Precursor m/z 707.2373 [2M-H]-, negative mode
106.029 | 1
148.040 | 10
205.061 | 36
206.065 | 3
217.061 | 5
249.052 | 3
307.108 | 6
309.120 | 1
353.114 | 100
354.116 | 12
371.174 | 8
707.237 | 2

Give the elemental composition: C19H18N2O5
Proposed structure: O=C(O)CN(CCc1ccccc1)C(=O)c1ccc2c(c1)NC(=O)CO2
Which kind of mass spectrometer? Bruker timsTOF Pro 2
Which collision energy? 20/40/60 eV combined
CCS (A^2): 265.2
